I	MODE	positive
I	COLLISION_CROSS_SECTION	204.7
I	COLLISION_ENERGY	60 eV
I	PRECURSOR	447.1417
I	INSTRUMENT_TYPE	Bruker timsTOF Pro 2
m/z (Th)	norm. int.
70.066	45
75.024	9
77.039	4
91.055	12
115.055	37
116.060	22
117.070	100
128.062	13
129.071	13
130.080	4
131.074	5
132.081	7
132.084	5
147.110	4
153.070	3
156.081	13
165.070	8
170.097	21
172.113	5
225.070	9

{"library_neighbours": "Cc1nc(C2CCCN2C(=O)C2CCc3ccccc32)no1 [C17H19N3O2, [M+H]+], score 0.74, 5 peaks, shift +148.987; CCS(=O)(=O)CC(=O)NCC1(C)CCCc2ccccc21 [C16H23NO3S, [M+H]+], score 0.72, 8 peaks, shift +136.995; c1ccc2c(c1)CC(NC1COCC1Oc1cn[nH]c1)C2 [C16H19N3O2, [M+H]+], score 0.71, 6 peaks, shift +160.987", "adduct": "[M+H]+", "neutral_mass": "446.1334", "formula": "C22H26N2O4S2", "fragments": "170.097 C12H12N+, 117.070 C9H9+, 116.060 C9H8+, 115.055 C9H7+, 70.066 C4H8N+", "diagnostic_ions": "91.055 = benzyl/tropylium; 70.066 = pyrrolinium (proline/pyrrolidine immonium)", "smiles": "S(=O)(=O)(c1ccc(S(=O)(=O)N2CCCC2)cc1)N(CC=C)C1CCc2ccccc21"}
